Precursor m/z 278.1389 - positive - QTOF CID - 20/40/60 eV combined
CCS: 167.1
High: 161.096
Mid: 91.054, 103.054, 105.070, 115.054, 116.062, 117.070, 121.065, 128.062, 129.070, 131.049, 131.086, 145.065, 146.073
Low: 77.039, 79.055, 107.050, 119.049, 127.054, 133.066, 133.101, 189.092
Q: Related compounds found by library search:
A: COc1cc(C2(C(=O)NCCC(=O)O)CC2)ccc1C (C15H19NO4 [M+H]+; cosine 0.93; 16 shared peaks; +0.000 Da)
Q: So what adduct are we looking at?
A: [M+H]+
Q: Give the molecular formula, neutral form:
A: C15H19NO4
Q: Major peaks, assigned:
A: 161.096 C11H13O+, 146.073 C10H10O+, 131.049 C9H7O+, 105.070 C8H9+, 103.054 C8H7+
Q: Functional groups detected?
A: ester; amide; methoxy; benzene ring
Q: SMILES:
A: COC(=O)CNC(=O)C1(c2ccc(C)c(OC)c2)CC1
Q: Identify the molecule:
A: methyl 2-{[1-(3-methoxy-4-methylphenyl)cyclopropyl]formamido}acetate
